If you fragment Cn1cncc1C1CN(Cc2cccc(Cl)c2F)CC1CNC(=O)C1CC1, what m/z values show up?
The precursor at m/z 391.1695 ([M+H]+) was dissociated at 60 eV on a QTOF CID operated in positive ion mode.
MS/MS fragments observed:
83.0606 4 C4H7N2+
94.0663 5
95.0612 6
107.0300 4 C7H4F+
108.0816 6
121.0776 6
133.0759 5 C8H9N2+
135.0925 16
138.1030 5 C7H12N3+
143.0066 100 C7H5ClF+
150.1031 5 C8H12N3+
Ion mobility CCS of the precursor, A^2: 194.1
